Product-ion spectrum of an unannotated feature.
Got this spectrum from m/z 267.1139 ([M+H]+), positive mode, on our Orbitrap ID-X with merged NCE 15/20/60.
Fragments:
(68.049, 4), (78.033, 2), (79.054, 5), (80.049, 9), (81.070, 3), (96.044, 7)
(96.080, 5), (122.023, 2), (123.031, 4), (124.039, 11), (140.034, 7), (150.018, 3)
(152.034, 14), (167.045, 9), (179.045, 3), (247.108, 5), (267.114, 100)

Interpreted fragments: 152.034 C7H6NO3+; 124.039 C6H6NO2+; 80.049 C5H6N+
What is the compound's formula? C13H15FN2O3
Unsaturation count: 7
Report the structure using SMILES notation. c1ncc(C(=O)NC2CCCCC2F)cc1C(=O)O
